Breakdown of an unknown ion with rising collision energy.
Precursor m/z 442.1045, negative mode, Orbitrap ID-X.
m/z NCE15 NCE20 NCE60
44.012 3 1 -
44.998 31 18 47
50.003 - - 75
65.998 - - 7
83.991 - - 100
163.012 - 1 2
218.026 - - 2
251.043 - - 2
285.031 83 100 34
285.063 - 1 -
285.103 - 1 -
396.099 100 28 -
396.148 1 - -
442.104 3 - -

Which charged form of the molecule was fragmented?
[M+HCOO]-
For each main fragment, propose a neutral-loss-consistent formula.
396.099 C18H17F3N3O2S-, 50.003 C3N-
Which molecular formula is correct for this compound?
C18H18F3N3O2S
Connectivity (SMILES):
FC(F)(F)c1cccc(CNC(=O)c2csc(C(=O)NC3CCCC3)n2)c1
What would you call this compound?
N2-CYCLOPENTYL-N4-{[3-(TRIFLUOROMETHYL)PHENYL]METHYL}-1,3-THIAZOLE-2,4-DICARBOXAMIDE
